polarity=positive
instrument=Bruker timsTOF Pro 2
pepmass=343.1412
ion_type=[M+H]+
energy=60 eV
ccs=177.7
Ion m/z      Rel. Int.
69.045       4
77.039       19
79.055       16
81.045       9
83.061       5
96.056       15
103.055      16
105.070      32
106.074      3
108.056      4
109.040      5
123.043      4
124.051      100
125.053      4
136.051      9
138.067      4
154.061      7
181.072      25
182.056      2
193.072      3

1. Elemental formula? C17H18N4O4
2. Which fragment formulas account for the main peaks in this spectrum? 181.072 C7H9N4O2+, 105.070 C8H9+, 103.055 C8H7+, 79.055 C6H7+, 77.039 C6H5+
3. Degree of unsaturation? 11
4. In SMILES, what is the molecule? Cn1c(=O)c2c(ncn2CC(=O)OCCc2ccccc2)n(C)c1=O
